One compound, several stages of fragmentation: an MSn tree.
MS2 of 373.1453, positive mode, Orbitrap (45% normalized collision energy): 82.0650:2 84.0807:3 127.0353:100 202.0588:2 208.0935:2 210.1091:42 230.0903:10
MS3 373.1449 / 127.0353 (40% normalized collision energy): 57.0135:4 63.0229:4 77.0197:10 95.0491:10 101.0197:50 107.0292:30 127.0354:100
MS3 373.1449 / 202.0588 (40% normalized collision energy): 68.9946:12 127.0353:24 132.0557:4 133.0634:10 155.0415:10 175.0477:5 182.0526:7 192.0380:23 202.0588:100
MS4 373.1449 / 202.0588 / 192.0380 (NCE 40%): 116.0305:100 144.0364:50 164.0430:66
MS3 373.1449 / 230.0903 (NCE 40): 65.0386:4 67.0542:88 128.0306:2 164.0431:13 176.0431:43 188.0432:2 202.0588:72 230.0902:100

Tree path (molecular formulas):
C17H18F5N4+, minus C10H13F3N4 gives C7H5F2+
C17H18F5N4+, minus C9H11F2N gives C8H7F3N3+
C17H18F5N4+, minus C7H7F2N gives C10H11F3N3+
- Precursor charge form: [M+H]+
- Provide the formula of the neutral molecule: C17H17F5N4
- Structural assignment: C(F)(F)(F)c1ccc(NC2CCN(Cc3ccc(F)c(F)c3)CC2)nn1
